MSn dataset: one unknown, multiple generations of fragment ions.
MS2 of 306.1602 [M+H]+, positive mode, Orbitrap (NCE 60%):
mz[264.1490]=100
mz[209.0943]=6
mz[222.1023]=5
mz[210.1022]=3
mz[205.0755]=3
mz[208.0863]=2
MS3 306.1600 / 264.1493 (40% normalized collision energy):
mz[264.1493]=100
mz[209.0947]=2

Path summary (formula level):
C19H20N3O+, minus C2H2O gives C17H18N3+
1. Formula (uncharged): C19H19N3O
2. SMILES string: C1CCCCc2nc(NC(C)=O)c(C#N)c(-c3ccccc3)c21
